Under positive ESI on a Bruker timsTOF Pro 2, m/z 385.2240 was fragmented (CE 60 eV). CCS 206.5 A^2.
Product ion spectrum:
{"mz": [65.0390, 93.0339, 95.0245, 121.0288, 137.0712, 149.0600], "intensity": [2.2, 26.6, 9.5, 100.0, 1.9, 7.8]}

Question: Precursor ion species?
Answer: [M+H]+
Question: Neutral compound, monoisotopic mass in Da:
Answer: 384.2161
Question: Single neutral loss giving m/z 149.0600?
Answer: C12H20N4O
Question: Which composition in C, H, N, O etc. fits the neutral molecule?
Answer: C21H28N4O3
Question: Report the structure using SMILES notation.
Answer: CCCn1cc(C(=O)NC2CCN(C(=O)c3ccc(OCC)cc3)CC2)cn1
Question: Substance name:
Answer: N-[1-(4-ethoxybenzoyl)piperidin-4-yl]-1-propyl-1H-pyrazole-4-carboxamide
